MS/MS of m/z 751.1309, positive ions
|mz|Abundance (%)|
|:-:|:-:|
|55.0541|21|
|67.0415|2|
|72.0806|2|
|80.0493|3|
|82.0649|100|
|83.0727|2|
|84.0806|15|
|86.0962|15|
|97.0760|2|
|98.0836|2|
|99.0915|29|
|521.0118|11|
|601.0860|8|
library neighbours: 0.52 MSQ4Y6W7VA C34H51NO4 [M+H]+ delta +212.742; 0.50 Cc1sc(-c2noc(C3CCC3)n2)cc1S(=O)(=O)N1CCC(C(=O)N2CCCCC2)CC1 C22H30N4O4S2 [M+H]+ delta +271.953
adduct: [M+H]+
neutral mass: 750.1228
formula: C33H31Cl2F3N6O3S2
fragments: 99.0915 C5H11N2+; 86.0962 C5H12N+; 84.0806 C5H10N+; 82.0649 C5H8N+; 80.0493 C5H6N+; 55.0541 C4H7+
diagnostic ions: 84.0806 = tetrahydropyridinium (piperidine type)
name: CB1-IN-1
smiles: C1CCCN1S(=O)(=O)NCc1c(C(=O)NN2CCCCC2)nn(-c2ccc(Cl)cc2Cl)c1-c1ccc(C#Cc2ccc(C(F)(F)F)cc2)s1
instrument: Orbitrap ID-X
collision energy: NCE 30
